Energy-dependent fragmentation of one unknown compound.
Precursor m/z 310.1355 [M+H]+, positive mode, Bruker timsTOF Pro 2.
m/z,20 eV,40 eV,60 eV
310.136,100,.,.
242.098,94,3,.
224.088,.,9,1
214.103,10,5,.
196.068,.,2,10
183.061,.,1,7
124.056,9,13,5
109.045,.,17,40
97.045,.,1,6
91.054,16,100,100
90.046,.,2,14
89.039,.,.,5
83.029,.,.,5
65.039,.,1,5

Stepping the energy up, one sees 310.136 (C18H17FN3O+) lose its lead to 91.054 (C7H7+).
{"fragments": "242.098 C15H13FNO+, 124.056 C7H7FN+, 109.045 C7H6F+, 91.054 C7H7+", "formula": "C18H16FN3O", "smiles": "O=C(NCc1ccc(F)cc1)c1ccc(Cn2ccnc2)cc1"}
